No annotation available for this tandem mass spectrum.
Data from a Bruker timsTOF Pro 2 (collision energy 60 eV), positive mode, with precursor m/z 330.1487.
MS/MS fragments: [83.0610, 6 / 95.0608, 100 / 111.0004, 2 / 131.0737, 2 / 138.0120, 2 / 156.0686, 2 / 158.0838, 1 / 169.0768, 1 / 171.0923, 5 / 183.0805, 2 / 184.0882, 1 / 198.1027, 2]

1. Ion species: [M+H]+
2. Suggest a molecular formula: C17H20ClN5
3. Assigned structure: CC(C)c1c(NCc2nccn2C)cnn1-c1ccccc1Cl
